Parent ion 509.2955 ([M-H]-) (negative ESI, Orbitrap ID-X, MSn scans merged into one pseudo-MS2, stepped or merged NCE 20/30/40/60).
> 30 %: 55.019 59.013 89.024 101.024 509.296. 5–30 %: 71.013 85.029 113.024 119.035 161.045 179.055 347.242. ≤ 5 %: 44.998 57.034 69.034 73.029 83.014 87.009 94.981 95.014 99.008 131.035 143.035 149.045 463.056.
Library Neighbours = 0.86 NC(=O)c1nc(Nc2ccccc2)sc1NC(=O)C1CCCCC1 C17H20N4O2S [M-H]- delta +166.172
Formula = C24H46O11
Precursor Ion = C24H45O11-
Fragments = 119.035 C4H7O4-; 113.024 C5H5O3-; 101.024 C4H5O3-; 89.024 C3H5O3-; 85.029 C4H5O2-; 71.013 C3H3O2-; 59.013 C2H3O2-; 55.019 C3H3O-
Class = Fatty acyl glycosides
Smiles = C(C)CCCCCCCCCCOC1OC(CO)C(OC2OC(CO)C(O)C(O)C2O)C(O)C1O
